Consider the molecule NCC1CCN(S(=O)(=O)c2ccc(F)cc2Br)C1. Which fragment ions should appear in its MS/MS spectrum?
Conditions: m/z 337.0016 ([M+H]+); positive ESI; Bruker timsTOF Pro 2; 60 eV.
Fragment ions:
Large [>30%]: m/z 94.021 [C6H3F+] 172.941 [C6H3BrF+]
Medium [5-30%]: m/z 82.066 [C5H8N+] 83.073 [C5H9N+] 160.940 188.935 200.946
Small [<5%]: m/z 112.031 152.934 [C6H2Br+]
